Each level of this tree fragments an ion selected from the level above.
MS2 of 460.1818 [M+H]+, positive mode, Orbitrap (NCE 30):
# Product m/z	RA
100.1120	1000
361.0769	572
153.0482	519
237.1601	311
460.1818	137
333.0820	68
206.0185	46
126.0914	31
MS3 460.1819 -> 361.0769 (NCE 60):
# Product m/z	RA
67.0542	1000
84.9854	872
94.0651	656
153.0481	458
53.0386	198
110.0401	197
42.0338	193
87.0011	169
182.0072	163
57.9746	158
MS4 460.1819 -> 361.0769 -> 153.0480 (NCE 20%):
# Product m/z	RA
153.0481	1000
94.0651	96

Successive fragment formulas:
C22H27FN5O3S+ -(C6H13N)-> C16H14FN4O3S+
Q: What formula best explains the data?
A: C22H26FN5O3S
Q: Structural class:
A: Benzene and substituted derivatives / Anilides
Q: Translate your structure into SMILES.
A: CC1CCN(C(=O)C2CCCN(C(=O)c3nnc(C(=O)Nc4ccc(F)cc4)s3)C2)CC1
Q: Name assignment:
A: N-(4-fluorophenyl)-5-[3-(4-methylpiperidine-1-carbonyl)piperidine-1-carbonyl]-1,3,4-thiadiazole-2-carboxamide
